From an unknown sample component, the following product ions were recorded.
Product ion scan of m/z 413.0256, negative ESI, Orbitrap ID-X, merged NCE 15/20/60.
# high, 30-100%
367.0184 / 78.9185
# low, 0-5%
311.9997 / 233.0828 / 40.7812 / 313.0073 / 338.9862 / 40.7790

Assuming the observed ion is [M+HCOO]-, M is 413.0256 - 44.9982 = 368.0274 Da.
The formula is C17H13BrN4O (+0.3 ppm, RDBE 13).
Annotated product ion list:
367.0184 C17H12BrN4O-, loss of formic acid from the adduct (CH2O2)
233.0828 C14H9N4-, loss of C4H5BrO3
78.9185 Br-, loss of C18H14N4O3; bromide
Give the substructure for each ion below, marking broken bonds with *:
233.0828 *Nc1ccc2ncnc(Nc3cccc(*)c3)c2c1
Compound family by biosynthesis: Alkaloids > Anthranilic acid alkaloids
The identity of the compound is O=C(C=C)Nc1ccc2ncnc(Nc3cccc(Br)c3)c2c1, formula C17H13BrN4O.
